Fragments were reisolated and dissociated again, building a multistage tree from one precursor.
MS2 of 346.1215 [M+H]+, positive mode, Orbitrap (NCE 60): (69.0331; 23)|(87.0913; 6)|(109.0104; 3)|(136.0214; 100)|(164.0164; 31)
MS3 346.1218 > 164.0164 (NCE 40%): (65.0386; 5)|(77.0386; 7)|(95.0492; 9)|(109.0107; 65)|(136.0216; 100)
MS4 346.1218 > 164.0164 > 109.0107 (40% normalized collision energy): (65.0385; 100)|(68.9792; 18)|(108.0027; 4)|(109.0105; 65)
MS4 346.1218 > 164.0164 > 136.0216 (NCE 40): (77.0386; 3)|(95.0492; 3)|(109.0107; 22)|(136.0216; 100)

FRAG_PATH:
C17H20N3O3S+ -(C9H14N2O2)-> C8H6NOS+ -(C2HNO)-> C6H5S+
C17H20N3O3S+ -(C9H14N2O2)-> C8H6NOS+ -(CO)-> C7H6NS+
{"formula": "C17H19N3O3S", "smiles": "O=C(Cn1c(=O)sc2ccccc21)N1CCN(C(=O)C2CC2)CC1"}
